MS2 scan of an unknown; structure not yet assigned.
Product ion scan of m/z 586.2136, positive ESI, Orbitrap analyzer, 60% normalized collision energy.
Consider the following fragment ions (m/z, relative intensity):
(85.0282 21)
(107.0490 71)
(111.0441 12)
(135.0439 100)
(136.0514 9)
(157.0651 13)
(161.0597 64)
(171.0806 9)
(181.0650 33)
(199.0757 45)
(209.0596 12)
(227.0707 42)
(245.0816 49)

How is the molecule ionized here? [M+NH4]+. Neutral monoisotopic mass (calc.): 568.1792. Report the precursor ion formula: C26H36NO14+. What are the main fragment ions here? 245.0816 C14H13O4+; 227.0707 C14H11O3+; 199.0757 C13H11O2+; 181.0650 C13H9O+; 161.0597 C10H9O2+; 135.0439 C8H7O2+; 107.0490 C7H7O+; 85.0282 C4H5O2+. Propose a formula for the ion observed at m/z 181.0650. C13H9O+. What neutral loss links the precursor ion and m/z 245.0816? C12H23NO10. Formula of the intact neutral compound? C26H32O14. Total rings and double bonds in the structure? 11. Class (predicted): Stilbene glycosides. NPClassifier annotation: Shikimates and Phenylpropanoids / Stilbenoids / Monomeric stilbenes. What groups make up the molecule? phenol; alcohol; glycoside; benzene ring. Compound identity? Mulberroside A. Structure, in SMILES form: OCC1OC(Oc2cc(O)cc(C=Cc3ccc(OC4OC(CO)C(O)C(O)C4O)cc3O)c2)C(O)C(O)C1O. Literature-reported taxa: Morus alba, Morus nigra, Morus lhou.
